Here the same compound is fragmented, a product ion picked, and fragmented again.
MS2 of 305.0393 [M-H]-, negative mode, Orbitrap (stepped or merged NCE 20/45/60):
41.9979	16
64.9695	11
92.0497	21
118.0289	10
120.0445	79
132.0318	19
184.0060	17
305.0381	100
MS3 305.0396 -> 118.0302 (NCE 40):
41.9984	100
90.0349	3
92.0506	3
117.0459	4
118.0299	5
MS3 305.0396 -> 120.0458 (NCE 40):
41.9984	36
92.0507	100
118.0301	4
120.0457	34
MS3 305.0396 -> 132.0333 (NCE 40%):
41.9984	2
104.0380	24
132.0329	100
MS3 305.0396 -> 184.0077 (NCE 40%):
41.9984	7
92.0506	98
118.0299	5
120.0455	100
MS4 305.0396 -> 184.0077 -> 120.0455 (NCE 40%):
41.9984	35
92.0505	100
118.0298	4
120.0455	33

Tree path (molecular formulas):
C14H10FN2O3S- -(C7H6FNO2S)-> C7H4NO-
C14H10FN2O3S- -(C7H4FNO2S)-> C7H6NO-
C14H10FN2O3S- -(C7H6FO2S)-> C7H4N2O-
C14H10FN2O3S- -(C7H4FN)-> C7H6NO3S- -(O2S)-> C7H6NO-
Question: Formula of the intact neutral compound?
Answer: C14H11FN2O3S
Question: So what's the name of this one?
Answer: 2-[(4-fluorophenyl)methyl]-3,4-dihydro-2H-1lambda6,2,4-benzothiadiazine-1,1,3-trione
Question: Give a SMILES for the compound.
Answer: O=C1Nc2ccccc2S(=O)(=O)N1Cc1ccc(F)cc1
